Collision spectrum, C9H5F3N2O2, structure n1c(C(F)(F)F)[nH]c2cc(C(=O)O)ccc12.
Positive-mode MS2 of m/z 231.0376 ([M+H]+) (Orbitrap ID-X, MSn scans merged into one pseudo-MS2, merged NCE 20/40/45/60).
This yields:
- 231.0372 | 100
- 211.0314 | 16
- 165.0458 | 10
- 167.0415 | 10
- 140.0306 | 7
- 83.0290 | 7
- 90.0337 | 5
- 184.0205 | 5
- 146.0236 | 5
- 185.0321 | 5
- 130.0399 | 4
